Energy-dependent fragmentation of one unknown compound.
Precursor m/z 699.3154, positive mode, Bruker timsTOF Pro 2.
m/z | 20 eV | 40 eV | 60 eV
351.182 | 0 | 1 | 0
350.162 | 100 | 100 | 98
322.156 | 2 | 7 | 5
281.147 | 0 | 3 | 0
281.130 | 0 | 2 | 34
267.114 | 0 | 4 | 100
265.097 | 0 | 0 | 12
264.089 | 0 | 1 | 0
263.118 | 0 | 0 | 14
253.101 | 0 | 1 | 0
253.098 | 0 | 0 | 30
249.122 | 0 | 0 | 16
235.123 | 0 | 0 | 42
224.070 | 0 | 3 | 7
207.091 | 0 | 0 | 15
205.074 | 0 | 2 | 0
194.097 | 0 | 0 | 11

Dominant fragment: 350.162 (C19H20N5O2+) at low energy, 267.114 (C16H15N2O2+) at high energy.
ADDUCT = [2M+H]+
FRAGMENTS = 350.162 C19H20N5O2+; 267.114 C16H15N2O2+; 265.097 C16H13N2O2+; 253.098 C15H13N2O2+; 235.123 C16H15N2+; 207.091 C14H11N2+
FORMULA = C19H19N5O2
SMILES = CCN1CC(=Cc2cnnn2C)c2nc3ccccc3c(C(=O)O)c2C1
